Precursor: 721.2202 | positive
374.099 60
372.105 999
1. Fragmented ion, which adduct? [2M+Na]+
2. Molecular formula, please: C18H20FNO3S
3. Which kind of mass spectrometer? Bruker timsTOF Pro 2
4. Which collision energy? 20 eV
5. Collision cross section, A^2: 237.1
